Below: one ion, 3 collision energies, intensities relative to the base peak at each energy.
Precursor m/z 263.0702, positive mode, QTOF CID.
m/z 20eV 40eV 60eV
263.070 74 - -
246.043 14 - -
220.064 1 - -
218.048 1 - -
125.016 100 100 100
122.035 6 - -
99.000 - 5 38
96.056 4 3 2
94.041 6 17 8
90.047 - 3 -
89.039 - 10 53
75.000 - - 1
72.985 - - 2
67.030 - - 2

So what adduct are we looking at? [M+H]+. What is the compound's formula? C12H11ClN4O. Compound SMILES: Nc1nccnc1C(=O)NCc1cccc(Cl)c1.
